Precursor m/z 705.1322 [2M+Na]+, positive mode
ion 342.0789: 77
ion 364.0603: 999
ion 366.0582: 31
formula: C13H15F4NO3S
instrument: Bruker timsTOF Pro 2
collision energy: 20 eV
ccs: 235.1
